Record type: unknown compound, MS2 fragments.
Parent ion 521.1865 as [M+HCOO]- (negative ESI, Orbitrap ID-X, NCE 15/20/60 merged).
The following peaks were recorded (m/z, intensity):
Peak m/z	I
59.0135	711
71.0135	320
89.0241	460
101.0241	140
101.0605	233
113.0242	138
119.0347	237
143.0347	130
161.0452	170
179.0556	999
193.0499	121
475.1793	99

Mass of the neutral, [M+HCOO]- basis: 521.1865 - 44.9982 = 476.1883 Da
How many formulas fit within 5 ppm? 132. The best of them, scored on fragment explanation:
C26H34ClO4P -0.1 ppm, 100%
C20H27F3N4O6 +0.1 ppm, 100%
C18H24N10O6 +0.6 ppm, 100%
C21H32O12 -2.3 ppm, 100%
Rather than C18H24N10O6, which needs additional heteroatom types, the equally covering C21H32O12 is selected (-2.3 ppm, RDBE 6).
The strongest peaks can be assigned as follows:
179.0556 C6H11O6-, loss of C16H22O8
119.0347 C4H7O4-, loss of C18H26O10
89.0241 C3H5O3-, loss of C19H28O11
71.0135 C3H3O2-, loss of C19H30O12
59.0135 C2H3O2-, loss of C20H30O12; acetate or sugar cross-ring ion
Annotated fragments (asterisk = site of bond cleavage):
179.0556 *OC1OC(CO)C(O)C(O)C1O
119.0347 *OC(CO)C(O)C(*)O
State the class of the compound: Carbohydrates and carbohydrate conjugates
On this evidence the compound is Kanokoside A (C21H32O12), SMILES CC(C)CC(=O)OC1OC=C(COC2OC(CO)C(O)C(O)C2O)C2C3OC3C(O)(CO)C12.
